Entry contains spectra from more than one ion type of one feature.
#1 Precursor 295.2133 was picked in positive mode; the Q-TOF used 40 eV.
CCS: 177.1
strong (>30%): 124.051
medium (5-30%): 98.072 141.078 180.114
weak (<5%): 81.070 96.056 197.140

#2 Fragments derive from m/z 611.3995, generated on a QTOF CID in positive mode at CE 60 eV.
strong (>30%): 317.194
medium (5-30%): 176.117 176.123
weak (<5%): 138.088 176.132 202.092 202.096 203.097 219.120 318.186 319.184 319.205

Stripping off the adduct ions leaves 294.2060 from 295.2133 as [M+H]+, 294.2051 from 611.3995 as [2M+Na]+.
FORMULA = C15H26N4O2
FRAGMENTS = from the [2M+Na]+ precursor, 317.194 C15H26N4NaO2+; 202.096 C9H13N3NaO+; 138.088 C6H13NNaO+
SMILES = CCC(C)n1nc(NC(=O)NC2(C)CCOCC2)cc1C
